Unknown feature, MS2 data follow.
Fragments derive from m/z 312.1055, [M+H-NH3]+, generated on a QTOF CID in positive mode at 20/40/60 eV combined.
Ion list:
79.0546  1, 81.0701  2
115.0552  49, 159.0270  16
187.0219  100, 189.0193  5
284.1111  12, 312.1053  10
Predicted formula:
C18H20N2O2S
Structural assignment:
NC(=O)C1(CNC(=O)c2sccc2-c2ccccc2)CCCC1
